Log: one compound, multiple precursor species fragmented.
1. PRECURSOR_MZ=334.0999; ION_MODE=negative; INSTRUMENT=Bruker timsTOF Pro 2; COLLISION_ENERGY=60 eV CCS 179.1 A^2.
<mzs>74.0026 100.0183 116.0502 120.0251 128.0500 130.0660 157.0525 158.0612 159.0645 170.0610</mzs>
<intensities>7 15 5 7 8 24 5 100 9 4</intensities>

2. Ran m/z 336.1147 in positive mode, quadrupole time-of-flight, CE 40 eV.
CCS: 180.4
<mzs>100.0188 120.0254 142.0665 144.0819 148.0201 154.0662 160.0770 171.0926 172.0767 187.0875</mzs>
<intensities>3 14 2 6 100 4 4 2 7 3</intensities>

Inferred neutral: 335.1072 from 334.0999 as [M-H]-; 335.1074 from 336.1147 as [M+H]+
formula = C19H14FN3O2
fragments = from the [M+H]+ precursor, 148.0201 C8H3FNO+, 120.0254 C7H3FN+
smiles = N#Cc1cc(C(=O)N2CCC3(C2)C(=O)Nc2ccccc23)ccc1F
